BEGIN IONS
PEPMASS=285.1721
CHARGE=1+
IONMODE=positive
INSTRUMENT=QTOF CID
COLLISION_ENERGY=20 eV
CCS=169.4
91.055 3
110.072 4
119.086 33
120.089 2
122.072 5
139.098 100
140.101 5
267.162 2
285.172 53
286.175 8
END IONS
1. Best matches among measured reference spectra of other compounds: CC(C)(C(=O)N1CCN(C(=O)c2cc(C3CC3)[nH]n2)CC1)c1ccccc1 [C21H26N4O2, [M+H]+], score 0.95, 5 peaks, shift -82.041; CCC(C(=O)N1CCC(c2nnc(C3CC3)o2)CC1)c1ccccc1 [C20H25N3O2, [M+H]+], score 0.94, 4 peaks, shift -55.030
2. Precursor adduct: [M+H]+
3. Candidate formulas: C14H25N2O2P (-1.9 ppm), C16H20N4O (+3.9 ppm), C11H26FN2O3P (-5.9 ppm), C13H24N4OS (-7.9 ppm); 16 CHNOPSFCl formulas within 10 ppm
4. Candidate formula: C16H20N4O
5. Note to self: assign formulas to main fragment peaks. 139.098 C6H11N4+; 122.072 C6H8N3+; 119.086 C9H11+
6. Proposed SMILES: CC(C)(C(=O)NCc1nncn1C1CC1)c1ccccc1
